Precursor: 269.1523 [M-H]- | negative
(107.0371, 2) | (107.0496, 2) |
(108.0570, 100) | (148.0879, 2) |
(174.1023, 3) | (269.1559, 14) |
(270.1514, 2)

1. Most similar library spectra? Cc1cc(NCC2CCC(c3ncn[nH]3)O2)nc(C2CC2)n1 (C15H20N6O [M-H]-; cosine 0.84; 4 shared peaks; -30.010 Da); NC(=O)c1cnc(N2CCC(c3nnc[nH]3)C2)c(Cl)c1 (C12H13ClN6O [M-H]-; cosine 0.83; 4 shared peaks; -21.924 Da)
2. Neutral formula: C14H18N6
3. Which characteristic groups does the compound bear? pyrrolidine, pyrimidine
4. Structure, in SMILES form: Cc1cc(N2CCC(c3nnc[nH]3)C2)nc(C2CC2)n1
5. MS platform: Bruker timsTOF Pro 2
6. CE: 40 eV
7. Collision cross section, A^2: 175.6
